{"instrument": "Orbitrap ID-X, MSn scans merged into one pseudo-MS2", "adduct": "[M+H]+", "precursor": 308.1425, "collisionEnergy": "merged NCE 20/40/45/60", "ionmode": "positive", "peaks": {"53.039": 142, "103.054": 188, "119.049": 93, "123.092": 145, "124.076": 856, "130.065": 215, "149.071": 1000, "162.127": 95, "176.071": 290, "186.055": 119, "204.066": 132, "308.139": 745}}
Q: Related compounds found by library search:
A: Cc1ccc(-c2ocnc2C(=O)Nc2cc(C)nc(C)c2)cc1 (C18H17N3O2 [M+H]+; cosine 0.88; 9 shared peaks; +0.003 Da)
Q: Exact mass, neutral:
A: 307.1354
Q: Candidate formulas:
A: C15H21N3O2S (-0.7 ppm), C13H15F2N7 (-1.6 ppm), C16H22NO3P (+4.9 ppm); 15 CHNOPSFCl formulas within 5 ppm
Q: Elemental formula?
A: C15H21N3O2S
Q: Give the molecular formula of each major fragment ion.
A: 176.071 C10H10NO2+, 149.071 C8H9N2O+, 124.076 C7H10NO+, 123.092 C7H11N2+
Q: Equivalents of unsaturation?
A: 7
Q: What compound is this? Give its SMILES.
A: Cc1nc(-c2c[nH]c(C(=O)NC(C)(C)C(C)(C)O)c2)cs1
